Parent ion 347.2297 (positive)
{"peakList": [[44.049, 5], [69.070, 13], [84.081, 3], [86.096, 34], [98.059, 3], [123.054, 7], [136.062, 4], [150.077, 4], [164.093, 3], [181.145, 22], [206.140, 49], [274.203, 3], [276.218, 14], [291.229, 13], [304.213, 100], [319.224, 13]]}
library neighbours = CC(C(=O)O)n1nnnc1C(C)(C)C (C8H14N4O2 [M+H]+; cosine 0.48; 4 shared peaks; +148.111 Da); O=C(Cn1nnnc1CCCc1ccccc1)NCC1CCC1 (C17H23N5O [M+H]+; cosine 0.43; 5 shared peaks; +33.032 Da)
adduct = [M+H]+
candidate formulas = C16H34N4S2 (-0.2 ppm), C16H26N8O (-1.5 ppm), C20H33ClF2 (-4.2 ppm), C18H35ClN2S (+4.3 ppm), C13H27FN8O2 (-4.8 ppm); 9 CHNOPSFCl formulas within 5 ppm
formula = C16H26N8O
precursor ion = C16H27N8O+
fragments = 181.145 C9H17N4+, 136.062 C5H6N5+, 123.054 C4H5N5+, 86.096 C5H12N+, 69.070 C5H9+
smiles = CCC(C)C(C(=O)Nc1n[nH]c(CCC2CCCC2)n1)n1cnnn1
instrument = Orbitrap ID-X, MSn scans merged into one pseudo-MS2
collision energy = NCE 15/20/40/60 merged
